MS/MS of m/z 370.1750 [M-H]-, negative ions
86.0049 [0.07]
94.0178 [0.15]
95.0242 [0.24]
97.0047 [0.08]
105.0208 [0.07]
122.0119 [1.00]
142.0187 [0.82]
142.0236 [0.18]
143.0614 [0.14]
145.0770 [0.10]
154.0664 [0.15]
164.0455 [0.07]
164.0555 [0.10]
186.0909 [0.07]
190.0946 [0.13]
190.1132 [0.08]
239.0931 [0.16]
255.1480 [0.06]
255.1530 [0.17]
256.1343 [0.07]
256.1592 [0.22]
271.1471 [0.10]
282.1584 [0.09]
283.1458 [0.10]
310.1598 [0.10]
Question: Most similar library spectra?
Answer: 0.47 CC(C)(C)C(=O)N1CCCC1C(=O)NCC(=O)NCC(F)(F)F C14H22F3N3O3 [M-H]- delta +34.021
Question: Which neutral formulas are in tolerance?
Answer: C18H24F3N3O2 (+0.6 ppm), C13H30FN5O2S2 (-0.6 ppm), C13H22FN9O3 (-1.9 ppm), C14H31FN3O3PS (+4.0 ppm), C15H28F3N3O2S (-8.5 ppm); 57 CHNOPSFCl formulas within 10 ppm
Question: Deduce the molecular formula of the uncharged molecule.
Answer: C18H24F3N3O2
Question: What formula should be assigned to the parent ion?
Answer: C18H23F3N3O2-
Question: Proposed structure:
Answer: CC1(C(=O)NCC(=O)NCC(F)(F)F)CCN(Cc2ccccc2)CC1
Question: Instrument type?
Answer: Bruker timsTOF Pro 2
Question: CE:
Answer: 60 eV
Question: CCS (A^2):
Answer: 196.1
